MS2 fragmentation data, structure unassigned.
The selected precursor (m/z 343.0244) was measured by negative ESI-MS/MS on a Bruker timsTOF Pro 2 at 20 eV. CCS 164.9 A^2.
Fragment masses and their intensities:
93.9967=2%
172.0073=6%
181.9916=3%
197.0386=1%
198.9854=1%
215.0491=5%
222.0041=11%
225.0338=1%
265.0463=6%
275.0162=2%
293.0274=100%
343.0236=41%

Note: [M-H]- assumed; M = 343.0244 + 1.0073 = 344.0317 Da.
10 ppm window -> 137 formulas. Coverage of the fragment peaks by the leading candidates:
C8H8F4N6O3S +0.6 ppm, 100%
C9H12F3N4O3PS -0.9 ppm, 100%
C10H14F2N2O5S2 +1.3 ppm, 100%
C11H10FN4O6P -1.5 ppm, 100%
C11H10F2N6OS2 -2.6 ppm, 100%
Candidates C10H14F2N2O5S2 and C8H8F4N6O3S explain the spectrum equally; C10H14F2N2O5S2 is correct (+1.3 ppm, RDBE 4).
Proposed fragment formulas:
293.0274 C9H13N2O5S2-, loss of CF2
265.0463 C9H11F2N2O3S-, loss of CH2O2S
222.0041 C7H6F2NO3S-, loss of C3H7NO2S
Candidate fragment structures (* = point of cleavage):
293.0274 *Oc1ccccc1S(=O)(=O)NCCNS(C)(=O)=O
265.0463 *NCCNS(=O)(=O)c1ccccc1OC(F)F
222.0041 *NS(=O)(=O)c1ccccc1OC(F)F
The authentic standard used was N-{2-[2-(difluoromethoxy)benzenesulfonamido]ethyl}methanesulfonamide, C10H14F2N2O5S2, SMILES CS(=O)(=O)NCCNS(=O)(=O)c1ccccc1OC(F)F.
